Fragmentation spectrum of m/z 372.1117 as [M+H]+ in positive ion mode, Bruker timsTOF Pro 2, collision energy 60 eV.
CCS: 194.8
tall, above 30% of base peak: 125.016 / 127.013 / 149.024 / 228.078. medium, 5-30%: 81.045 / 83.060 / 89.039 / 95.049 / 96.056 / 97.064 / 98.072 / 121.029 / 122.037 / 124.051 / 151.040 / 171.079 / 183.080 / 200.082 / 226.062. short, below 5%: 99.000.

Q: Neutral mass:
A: 371.1037
Q: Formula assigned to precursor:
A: C19H19ClN3O3+
Q: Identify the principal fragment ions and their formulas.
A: 228.078 C12H10N3O2+; 149.024 C8H5O3+; 125.016 C7H6Cl+; 124.051 C5H6N3O+; 121.029 C7H5O2+; 98.072 C4H8N3+; 97.064 C6H9O+; 89.039 C7H5+
Q: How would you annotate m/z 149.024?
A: C8H5O3+
Q: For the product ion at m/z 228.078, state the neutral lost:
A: C7H9ClO
Q: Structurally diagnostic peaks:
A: 125.016 = chlorobenzyl
Q: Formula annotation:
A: C19H18ClN3O3
Q: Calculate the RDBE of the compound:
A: 12
Q: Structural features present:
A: amide; methoxy; benzene ring; pyrazole; aryl chloride
Q: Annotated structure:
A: c1cccc(COc2ccc(C(=O)Nc3ccn(C)n3)cc2OC)c1Cl
